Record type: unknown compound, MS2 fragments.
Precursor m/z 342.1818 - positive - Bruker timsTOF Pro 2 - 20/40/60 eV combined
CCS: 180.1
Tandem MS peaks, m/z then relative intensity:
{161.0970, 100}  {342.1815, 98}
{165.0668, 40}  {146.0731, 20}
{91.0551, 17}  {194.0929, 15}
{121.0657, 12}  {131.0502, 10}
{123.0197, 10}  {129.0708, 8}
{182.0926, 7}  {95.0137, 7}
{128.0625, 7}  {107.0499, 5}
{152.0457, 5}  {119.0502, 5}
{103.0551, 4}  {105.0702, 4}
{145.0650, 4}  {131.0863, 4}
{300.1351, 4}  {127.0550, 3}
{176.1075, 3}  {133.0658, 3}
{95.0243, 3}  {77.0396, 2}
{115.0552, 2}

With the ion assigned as [M+H]+, the free molecule has mass 342.1818 - 1.0073 = 341.1745.
Even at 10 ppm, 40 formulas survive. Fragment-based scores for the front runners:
C16H24FN3O4 -1.6 ppm, 98%
C19H23N3O3 +1.7 ppm, 100%
C14H24ClN7O +4.2 ppm, 99%
C13H24N7O2P +4.7 ppm, 100%
C12H20FN9O2 +6.2 ppm, 100%
Rather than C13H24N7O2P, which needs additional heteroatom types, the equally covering C19H23N3O3 is selected (+1.7 ppm, RDBE 10).
Reading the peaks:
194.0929 C9H12N3O2+, loss of C10H12O
165.0668 C8H9N2O2+, loss of C11H15NO
161.0970 C11H13O+, loss of C8H11N3O2
146.0731 C8H8N3+, loss of C11H16O3
131.0502 C9H7O+, loss of C10H17N3O2
129.0708 C10H9+, loss of C9H15N3O3
123.0197 C5H3N2O2+, loss of C14H21NO
121.0657 C8H9O+, loss of C11H15N3O2
91.0551 C7H7+, loss of C12H17N3O3; benzyl/tropylium
Annotation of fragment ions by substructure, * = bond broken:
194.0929 *CN(*)C(=O)c1ccc(=O)n(CCC)n1
165.0668 *C(=O)c1ccc(=O)n(CCC)n1
161.0970 *CCCC(*)c1cccc(OC)c1
131.0502 *CC(*)c1cccc(OC)c1
So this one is 6-[2-(3-methoxyphenyl)pyrrolidine-1-carbonyl]-2-propyl-2,3-dihydropyridazin-3-one, C19H23N3O3, with SMILES CCCn1nc(C(=O)N2CCCC2c2cccc(OC)c2)ccc1=O.
